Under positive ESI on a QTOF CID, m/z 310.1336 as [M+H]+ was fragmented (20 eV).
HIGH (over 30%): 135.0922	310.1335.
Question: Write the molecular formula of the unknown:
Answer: C13H19N5O2S
Question: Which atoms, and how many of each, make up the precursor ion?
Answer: C13H20N5O2S+
Question: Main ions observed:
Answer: 135.0922 C8H11N2+
Question: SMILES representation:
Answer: Cc1nc(S(=O)(=O)NCc2cn3c(n2)CCCC3)cn1C
